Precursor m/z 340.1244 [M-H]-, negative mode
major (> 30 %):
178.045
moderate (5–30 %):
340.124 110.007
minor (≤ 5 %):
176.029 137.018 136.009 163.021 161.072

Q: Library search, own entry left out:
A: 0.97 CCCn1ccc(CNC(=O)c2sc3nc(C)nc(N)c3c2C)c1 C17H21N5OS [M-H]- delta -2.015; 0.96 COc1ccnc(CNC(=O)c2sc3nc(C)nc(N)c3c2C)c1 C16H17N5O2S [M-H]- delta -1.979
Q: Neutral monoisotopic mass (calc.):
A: 341.1310
Q: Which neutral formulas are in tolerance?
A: C11H18F3N5O4 (+1.7 ppm), C17H19N5OS (+1.9 ppm), C12H19F4N5S (+5.7 ppm), C12H25FN3O3PS (-6.3 ppm), C19H20ClN3O (+6.4 ppm); 53 CHNOPSFCl formulas within 10 ppm
Q: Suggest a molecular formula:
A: C17H19N5OS
Q: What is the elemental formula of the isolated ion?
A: C17H18N5OS-
Q: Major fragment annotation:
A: 178.045 C8H8N3S-; 176.029 C8H6N3S-
Q: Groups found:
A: amide; pyridine; thiophene; pyrimidine
Q: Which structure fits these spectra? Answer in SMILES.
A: CCC(NC(=O)c1sc2nc(C)nc(N)c2c1C)c1ccccn1
Q: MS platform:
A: Bruker timsTOF Pro 2
Q: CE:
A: stepped 20/40/60 eV
Q: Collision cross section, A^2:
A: 187.4
